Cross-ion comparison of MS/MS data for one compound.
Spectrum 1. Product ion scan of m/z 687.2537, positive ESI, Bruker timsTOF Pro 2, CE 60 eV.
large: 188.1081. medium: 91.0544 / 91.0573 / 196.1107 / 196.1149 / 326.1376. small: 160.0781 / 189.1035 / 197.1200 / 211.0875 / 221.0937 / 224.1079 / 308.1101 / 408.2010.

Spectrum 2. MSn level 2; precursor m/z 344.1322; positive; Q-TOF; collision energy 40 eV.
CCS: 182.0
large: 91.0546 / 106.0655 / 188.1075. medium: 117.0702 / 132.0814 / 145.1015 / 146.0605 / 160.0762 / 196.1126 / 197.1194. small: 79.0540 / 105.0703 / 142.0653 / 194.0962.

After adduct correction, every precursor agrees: 343.1232 from 687.2537 as [2M+H]+, 343.1249 from 344.1322 as [M+H]+.
- Formula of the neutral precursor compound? C19H21NO3S
- What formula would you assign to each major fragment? from the [M+H]+ precursor, 188.1075 C12H14NO+; 160.0762 C10H10NO+; 132.0814 C9H10N+; 106.0655 C7H8N+; 91.0546 C7H7+
- Best-matching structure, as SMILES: O=C(Nc1cccc(CS(=O)(=O)Cc2ccccc2)c1)C1CCC1
